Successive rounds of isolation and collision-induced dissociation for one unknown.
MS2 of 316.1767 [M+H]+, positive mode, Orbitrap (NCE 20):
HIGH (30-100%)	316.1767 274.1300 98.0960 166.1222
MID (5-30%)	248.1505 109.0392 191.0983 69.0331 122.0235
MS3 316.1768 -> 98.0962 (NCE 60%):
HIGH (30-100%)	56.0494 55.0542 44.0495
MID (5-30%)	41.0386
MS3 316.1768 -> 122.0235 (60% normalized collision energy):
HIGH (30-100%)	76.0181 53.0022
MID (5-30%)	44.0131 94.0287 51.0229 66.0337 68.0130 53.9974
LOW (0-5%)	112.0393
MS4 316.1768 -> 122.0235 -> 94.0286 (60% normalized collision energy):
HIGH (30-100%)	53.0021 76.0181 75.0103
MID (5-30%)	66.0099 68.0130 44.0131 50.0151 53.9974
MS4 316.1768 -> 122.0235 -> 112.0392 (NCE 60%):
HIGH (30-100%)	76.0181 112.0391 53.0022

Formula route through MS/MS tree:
C16H22N5O2+ -(C10H18N4)-> C6H4NO2+ -(CO)-> C5H4NO+
What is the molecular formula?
C16H21N5O2
What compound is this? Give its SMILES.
CC(C)n1cnnc1C1CCN(C(=O)c2cncc(O)c2)CC1
